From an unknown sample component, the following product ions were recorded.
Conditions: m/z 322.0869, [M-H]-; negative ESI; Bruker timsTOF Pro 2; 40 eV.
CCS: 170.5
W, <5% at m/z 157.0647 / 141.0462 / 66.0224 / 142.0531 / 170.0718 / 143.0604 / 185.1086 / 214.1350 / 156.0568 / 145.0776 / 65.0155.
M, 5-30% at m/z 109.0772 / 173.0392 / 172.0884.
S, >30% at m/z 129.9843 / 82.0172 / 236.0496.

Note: [M-H]- assumed; M = 322.0869 + 1.0073 = 323.0942 Da.
Note: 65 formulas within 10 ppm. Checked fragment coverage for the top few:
C14H17N3O4S +0.6 ppm, 100%
C13H15FN5O2P -1.7 ppm, 99%
C9H18ClN7O2S +3.3 ppm, 96%
C11H15F2N3O6 +4.0 ppm, 90%
C9H17F4N3O3S +4.6 ppm, 95%
The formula C14H17N3O4S best accounts for the observed fragments, at +0.6 ppm and RDBE 8.
Product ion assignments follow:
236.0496 C10H10N3O2S-, loss of C4H6O2
173.0392 C6H9N2O2S-, loss of C8H7NO2
129.9843 C3H2N2O2S-, loss of C11H14NO2
109.0772 C6H9N2-, loss of C8H7NO4S
66.0224 C3H2N2-, loss of C11H14NO4S
Spectrum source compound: CC(C)n1cnc(S(=O)(=O)N(C)c2ccccc2C(=O)O)c1, C14H17N3O4S.
